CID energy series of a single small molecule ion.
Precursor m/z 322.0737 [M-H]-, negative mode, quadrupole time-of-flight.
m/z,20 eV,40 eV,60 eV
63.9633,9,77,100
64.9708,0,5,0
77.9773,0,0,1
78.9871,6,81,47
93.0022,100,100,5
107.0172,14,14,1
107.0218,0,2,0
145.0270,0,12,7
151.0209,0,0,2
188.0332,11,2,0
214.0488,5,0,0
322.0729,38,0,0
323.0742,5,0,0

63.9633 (O2S-) becomes the base peak at high energy, while 93.0022 (C2H5O2S-) holds that role at low energy.
1. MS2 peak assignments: 188.0332 C8H5F3NO-; 145.0270 C7H4F3-; 107.0172 C3H7O2S-; 93.0022 C2H5O2S-; 78.9871 CH3O2S-; 63.9633 O2S-
2. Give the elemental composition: C13H16F3NO3S
3. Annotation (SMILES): CCS(=O)(=O)CC(C)NC(=O)c1ccc(C(F)(F)F)cc1
